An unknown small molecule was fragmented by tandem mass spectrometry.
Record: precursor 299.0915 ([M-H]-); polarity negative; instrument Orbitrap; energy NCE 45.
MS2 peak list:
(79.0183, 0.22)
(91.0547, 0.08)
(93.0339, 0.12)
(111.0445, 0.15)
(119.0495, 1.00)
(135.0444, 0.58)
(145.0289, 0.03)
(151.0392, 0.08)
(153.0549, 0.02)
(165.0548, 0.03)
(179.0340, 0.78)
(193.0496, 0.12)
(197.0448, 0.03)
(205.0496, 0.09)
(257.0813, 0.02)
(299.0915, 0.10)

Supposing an [M-H]- ion, M works out to 299.0915 + 1.0073 = 300.0988 Da.
22 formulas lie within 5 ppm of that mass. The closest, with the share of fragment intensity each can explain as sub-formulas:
C11H17N4O4P +0.1 ppm, 99%
C15H18F2O2S -2.6 ppm, 100%
C17H16O5 -3.3 ppm, 100%
Result: C17H16O5 (-3.3 ppm, RDBE 10). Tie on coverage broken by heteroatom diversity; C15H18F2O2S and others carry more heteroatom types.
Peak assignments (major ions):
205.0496 C11H9O4-, loss of C6H6O
193.0496 C10H9O4-, loss of C7H6O
179.0340 C9H7O4-, loss of C8H8O
135.0444 C8H7O2-, loss of C9H8O3
119.0495 C8H7O-, loss of C9H8O4
111.0445 C6H7O2-, loss of C11H8O3
93.0339 C6H5O-, loss of C11H10O4
NP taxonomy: Shikimates and Phenylpropanoids; Flavonoids
Taxa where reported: Rhododendron dauricum, Rhododendron farrerae and 3 more
Assigned: Farrerol / C17H16O5 / Cc1c(O)c(C)c2c(c1O)C(=O)CC(c1ccc(O)cc1)O2
